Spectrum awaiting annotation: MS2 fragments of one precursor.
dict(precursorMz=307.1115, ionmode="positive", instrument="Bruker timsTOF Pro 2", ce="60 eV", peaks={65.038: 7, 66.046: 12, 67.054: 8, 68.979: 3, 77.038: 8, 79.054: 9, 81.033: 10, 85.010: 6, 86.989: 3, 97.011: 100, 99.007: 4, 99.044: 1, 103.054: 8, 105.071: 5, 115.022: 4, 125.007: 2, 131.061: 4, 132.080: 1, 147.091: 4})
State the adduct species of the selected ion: [M+H]+
Key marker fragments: 77.038 = phenyl
Deduce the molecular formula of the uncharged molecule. C15H18N2O3S
From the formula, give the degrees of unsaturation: 8
Does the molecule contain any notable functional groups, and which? sulfone; benzene ring
Propose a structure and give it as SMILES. CCc1ccc(-c2noc(CC3CCCS3(=O)=O)n2)cc1
